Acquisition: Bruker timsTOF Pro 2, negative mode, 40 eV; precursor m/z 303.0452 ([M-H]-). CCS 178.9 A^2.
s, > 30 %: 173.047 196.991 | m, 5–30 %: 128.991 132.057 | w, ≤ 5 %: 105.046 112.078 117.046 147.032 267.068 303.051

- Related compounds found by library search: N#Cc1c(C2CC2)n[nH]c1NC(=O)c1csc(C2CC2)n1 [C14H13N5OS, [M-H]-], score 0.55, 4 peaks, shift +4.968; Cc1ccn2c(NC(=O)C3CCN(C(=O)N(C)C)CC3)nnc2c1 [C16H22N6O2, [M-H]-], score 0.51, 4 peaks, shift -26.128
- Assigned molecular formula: C14H10ClFN4O
- Looking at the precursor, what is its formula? C14H9ClFN4O-
- Substructure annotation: amide, benzene ring, pyridine, aryl fluoride, aryl chloride
- Annotated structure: Cc1ccn2c(NC(=O)c3cc(F)ccc3Cl)nnc2c1
